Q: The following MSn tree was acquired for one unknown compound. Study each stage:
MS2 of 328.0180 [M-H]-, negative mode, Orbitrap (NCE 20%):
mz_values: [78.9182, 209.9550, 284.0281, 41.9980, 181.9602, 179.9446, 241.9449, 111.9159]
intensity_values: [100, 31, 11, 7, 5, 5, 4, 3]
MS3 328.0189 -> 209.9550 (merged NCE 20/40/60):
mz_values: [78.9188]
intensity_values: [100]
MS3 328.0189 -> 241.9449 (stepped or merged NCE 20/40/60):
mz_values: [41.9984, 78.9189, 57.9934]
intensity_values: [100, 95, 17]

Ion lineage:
C13H15BrNO4- -(C5H10O3)-> C8H5BrNO-
C13H15BrNO4- -(C5H10O)-> C8H5BrNO3-
Formula: C13H16BrNO4
Smiles: CC(C)(C)OC(=O)NC(C(=O)O)c1ccc(Br)cc1
